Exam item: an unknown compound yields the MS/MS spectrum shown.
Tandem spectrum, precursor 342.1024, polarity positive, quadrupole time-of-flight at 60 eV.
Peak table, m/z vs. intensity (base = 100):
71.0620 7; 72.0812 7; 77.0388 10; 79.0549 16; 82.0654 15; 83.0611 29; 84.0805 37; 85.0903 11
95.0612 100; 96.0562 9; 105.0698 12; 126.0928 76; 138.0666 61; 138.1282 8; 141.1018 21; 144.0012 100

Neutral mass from [M+H]+: 342.1024 - 1.0073 = 341.0951 Da.
Accurate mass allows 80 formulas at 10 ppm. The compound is C15H17ClFN3O3 (+2.6 ppm, 8 rings plus double bonds).
Fragment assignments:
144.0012 C6H4ClFN+, loss of C9H14N2O3
141.1018 C7H13N2O+, loss of C8H5ClFNO2
138.0666 C6H8N3O+, loss of C9H10ClFO2
126.0928 C7H12NO+, loss of C8H6ClFN2O2
84.0805 C5H10N+, loss of C10H8ClFN2O3
83.0611 C4H7N2+, loss of C11H11ClFNO3
82.0654 C5H8N+, loss of C10H10ClFN2O3
Fragment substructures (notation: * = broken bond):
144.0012 *Nc1ccc(Cl)c(F)c1
141.1018 *N1CCN(C)C(=O)C1(C)C
126.0928 *CCN(C)C(=O)C(*)(C)C
Result: N-(4-chloro-3-fluorophenyl)-2-oxo-2-(2,2,4-trimethyl-3-oxopiperazin-1-yl)acetamide | C15H17ClFN3O3 | c1(Cl)ccc(NC(=O)C(=O)N2CCN(C)C(=O)C2(C)C)cc1F
Closely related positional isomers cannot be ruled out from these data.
